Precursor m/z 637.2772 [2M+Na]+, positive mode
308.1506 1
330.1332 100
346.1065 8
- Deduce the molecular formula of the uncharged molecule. C17H17N5O
- Write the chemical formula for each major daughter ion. 330.1332 C17H17N5NaO+
- From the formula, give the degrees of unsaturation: 12
- Which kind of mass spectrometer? Bruker timsTOF Pro 2
- Collision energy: 20 eV
- CCS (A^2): 249.4
